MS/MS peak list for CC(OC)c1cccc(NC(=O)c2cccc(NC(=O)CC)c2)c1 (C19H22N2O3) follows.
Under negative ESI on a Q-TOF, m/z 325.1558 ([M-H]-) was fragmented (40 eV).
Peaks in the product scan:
m/e & RelativeIntensity & ion \\
148.0771 & 100 & C9H10NO- \\
92.0513 & 71 & C6H6N- \\
237.1039 & 54 & C15H13N2O- \\
293.1309 & 29 & C18H17N2O2- \\
269.1310 & 22 & C16H17N2O2- \\
325.1574 & 18 & C19H21N2O3- \\
72.0461 & 12 & C3H6NO- \\
295.1082 & 5 & C17H15N2O3- \\
174.0564 & 4 & C10H8NO2- \\
239.1198 & 2 & C15H15N2O- \\
194.0977 & 2 & C14H12N- \\
